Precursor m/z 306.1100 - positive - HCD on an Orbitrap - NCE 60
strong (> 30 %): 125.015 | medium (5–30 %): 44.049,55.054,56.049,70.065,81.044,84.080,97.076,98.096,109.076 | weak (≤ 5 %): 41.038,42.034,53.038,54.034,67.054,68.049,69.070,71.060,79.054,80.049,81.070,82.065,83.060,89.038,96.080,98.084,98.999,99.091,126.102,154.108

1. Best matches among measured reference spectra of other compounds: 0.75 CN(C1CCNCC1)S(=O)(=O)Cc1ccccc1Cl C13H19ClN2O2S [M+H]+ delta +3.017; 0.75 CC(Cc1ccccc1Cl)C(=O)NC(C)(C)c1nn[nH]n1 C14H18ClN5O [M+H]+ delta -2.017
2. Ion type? [M+H]+
3. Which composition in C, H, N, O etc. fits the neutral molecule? C14H16ClN5O
4. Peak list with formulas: 125.015 C7H6Cl+; 98.096 C6H12N+; 84.080 C5H10N+; 82.065 C5H8N+; 70.065 C4H8N+; 56.049 C3H6N+; 55.054 C4H7+; 44.049 C2H6N+
5. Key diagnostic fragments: 125.015 = chlorobenzyl; 84.080 = tetrahydropyridinium (piperidine type)
6. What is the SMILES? O=C(Cc1cccc(Cl)c1)N1CCCC(c2nn[nH]n2)C1
